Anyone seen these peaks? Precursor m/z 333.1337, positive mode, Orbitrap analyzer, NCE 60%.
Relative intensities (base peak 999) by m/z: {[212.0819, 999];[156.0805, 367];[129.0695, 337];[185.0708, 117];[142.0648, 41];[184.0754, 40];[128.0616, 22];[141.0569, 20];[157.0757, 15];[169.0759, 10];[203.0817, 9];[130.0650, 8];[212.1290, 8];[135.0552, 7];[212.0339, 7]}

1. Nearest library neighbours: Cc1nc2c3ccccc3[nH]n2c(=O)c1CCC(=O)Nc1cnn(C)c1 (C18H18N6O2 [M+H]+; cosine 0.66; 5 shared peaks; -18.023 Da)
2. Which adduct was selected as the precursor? [M+H]+
3. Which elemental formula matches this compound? C19H16N4O2
4. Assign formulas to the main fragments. 212.0819 C12H10N3O+
5. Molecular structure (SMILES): Cc1ccc2ncc3c(=O)n(CC(=O)Nc4ccccc4)[nH]c3c2c1
6. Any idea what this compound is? 2-{8-METHYL-3-OXO-2H,3H,5H-PYRAZOLO[4,3-C]QUINOLIN-2-YL}-N-PHENYLACETAMIDE
